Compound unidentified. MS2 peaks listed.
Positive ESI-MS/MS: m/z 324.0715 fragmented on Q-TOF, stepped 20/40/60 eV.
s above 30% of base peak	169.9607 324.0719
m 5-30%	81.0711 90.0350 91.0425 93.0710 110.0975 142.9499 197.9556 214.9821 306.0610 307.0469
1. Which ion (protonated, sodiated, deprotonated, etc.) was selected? [M+H]+
2. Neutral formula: C14H18BrN3O
3. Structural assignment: C12CCCC1(N)CN(C(=O)c1nc(C)ccc1Br)C2
